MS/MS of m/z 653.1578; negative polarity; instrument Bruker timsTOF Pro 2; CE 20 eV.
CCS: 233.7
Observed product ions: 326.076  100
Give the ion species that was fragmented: [2M-H]-. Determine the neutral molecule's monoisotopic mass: 327.0831. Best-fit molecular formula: C14H12F3N3O3. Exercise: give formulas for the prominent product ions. 326.076 C14H11F3N3O3-.
